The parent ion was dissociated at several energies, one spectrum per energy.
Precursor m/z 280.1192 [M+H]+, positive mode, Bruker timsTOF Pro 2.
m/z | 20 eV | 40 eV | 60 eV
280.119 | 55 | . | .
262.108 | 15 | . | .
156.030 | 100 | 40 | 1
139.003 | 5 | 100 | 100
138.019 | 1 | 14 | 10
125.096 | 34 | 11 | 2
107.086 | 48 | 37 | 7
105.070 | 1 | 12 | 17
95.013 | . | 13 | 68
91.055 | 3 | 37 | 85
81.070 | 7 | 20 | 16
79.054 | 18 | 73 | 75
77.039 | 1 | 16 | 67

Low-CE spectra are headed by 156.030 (C6H6NO4+); high-CE spectra are headed by 139.003 (C6H3O4+).
Annotate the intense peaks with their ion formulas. 262.108 C14H16NO4+, 156.030 C6H6NO4+, 139.003 C6H3O4+, 138.019 C6H4NO3+, 125.096 C8H13O+, 107.086 C8H11+, 105.070 C8H9+, 95.013 C5H3O2+. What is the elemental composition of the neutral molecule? C14H17NO5. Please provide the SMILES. O=C(O)c1ccc(C(=O)NC2CCCC3OCCC23)o1. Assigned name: 5-[(octahydro-1-benzofuran-4-yl)carbamoyl]furan-2-carboxylic acid.
